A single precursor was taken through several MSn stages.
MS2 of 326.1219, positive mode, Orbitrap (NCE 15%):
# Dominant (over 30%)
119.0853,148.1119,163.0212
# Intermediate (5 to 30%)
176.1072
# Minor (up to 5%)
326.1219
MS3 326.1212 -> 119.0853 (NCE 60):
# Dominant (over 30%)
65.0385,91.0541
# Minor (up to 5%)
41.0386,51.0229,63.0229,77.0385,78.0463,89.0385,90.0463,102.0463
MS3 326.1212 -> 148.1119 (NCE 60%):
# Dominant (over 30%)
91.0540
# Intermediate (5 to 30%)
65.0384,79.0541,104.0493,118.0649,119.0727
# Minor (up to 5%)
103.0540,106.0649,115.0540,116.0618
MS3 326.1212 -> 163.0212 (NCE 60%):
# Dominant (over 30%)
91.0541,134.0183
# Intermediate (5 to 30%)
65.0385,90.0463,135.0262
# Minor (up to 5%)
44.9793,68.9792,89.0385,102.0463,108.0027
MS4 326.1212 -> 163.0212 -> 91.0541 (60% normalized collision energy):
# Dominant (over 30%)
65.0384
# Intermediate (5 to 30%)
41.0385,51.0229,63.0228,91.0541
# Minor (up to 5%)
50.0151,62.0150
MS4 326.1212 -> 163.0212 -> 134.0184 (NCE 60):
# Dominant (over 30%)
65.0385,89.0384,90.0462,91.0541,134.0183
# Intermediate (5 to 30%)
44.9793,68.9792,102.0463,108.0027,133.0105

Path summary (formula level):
C19H20NO2S+ -(C10H9NO2S)-> C9H11+
C19H20NO2S+ -(C9H6O2S)-> C10H14N+
C19H20NO2S+ -(C10H13NO)-> C9H7OS+ -(C2OS)-> C7H7+
C19H20NO2S+ -(C10H13NO)-> C9H7OS+ -(CHO)-> C8H6S+
ADDUCT: [M+H]+
FORMULA: C19H19NO2S
SMILES: CCC(C(=O)NCc1cc(-c2ccoc2)cs1)c1ccccc1
